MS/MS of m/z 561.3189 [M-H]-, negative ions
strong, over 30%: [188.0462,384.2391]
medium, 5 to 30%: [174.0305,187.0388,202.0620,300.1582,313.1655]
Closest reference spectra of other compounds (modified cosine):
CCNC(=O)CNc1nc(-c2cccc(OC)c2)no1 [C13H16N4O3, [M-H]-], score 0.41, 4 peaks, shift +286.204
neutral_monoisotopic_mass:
562.3268
Top-ranked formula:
C31H42N6O4
What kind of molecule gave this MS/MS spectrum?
Piperazines
Substructures:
methoxy; tertiary amine; urea; benzene ring; piperidine; piperazine; pyrimidine
Best-matching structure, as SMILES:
CC(C)Oc1ccc(NC(=O)N2CCN(c3ncnc4cc(OCCCN5CCCCC5)c(OC)cc34)CC2)cc1
Substance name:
Tandutinib
Instrument:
Orbitrap ID-X, MSn scans merged into one pseudo-MS2
Collision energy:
NCE 20/30/40/60 merged
